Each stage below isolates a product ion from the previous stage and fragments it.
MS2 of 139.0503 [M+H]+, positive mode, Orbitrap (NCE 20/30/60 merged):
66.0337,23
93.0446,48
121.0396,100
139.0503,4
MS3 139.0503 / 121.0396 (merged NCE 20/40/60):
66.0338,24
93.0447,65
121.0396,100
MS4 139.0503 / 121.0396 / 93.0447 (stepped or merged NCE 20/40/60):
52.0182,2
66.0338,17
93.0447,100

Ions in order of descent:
C6H7N2O2+, minus H2O gives C6H5N2O+, minus CO gives C5H5N2+
1. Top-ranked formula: C6H6N2O2
2. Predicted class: Azoles / Imidazoles
3. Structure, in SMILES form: O=C(O)C=Cc1cnc[nH]1
4. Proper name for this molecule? urocanic acid
